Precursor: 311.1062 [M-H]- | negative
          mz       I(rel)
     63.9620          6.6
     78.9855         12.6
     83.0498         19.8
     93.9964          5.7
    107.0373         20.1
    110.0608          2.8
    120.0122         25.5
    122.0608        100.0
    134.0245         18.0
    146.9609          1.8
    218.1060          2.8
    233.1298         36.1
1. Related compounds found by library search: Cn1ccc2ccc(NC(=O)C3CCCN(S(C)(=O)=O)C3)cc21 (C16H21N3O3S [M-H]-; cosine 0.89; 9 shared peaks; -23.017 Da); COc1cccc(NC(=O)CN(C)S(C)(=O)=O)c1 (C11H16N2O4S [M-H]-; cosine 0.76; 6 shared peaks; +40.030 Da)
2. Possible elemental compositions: C15H13FN6O (0.0 ppm), C8H21N6O3PS (+0.4 ppm), C15H21O5P (+2.6 ppm), C14H20N2O4S (-2.9 ppm); 27 CHNOPSFCl formulas within 5 ppm
3. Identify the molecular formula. C14H20N2O4S
4. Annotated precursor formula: C14H19N2O4S-
5. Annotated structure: COc1ccccc1NC(=O)C1CCCN(S(C)(=O)=O)C1
6. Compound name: N-(2-methoxyphenyl)-1-(methylsulfonyl)piperidine-3-carboxamide
7. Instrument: Orbitrap ID-X
8. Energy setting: 60% (normalized)
